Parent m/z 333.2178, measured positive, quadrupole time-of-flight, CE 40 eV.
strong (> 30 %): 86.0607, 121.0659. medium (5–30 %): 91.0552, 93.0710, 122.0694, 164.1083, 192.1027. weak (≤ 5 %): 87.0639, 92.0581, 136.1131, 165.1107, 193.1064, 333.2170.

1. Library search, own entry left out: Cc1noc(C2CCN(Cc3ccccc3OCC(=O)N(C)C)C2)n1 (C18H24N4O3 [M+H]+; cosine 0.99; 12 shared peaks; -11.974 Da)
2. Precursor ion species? [M+H]+
3. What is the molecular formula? C19H28N2O3
4. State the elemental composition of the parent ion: C19H29N2O3+
5. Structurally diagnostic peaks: 91.0552 = benzyl/tropylium
6. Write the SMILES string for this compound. C1(C)CN(Cc2ccccc2OCC(=O)N(C)C)CC2(CCC2)O1
